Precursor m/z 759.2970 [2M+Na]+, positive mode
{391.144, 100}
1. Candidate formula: C21H21FN2O3
2. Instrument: Bruker timsTOF Pro 2
3. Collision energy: 40 eV
4. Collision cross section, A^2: 276.7
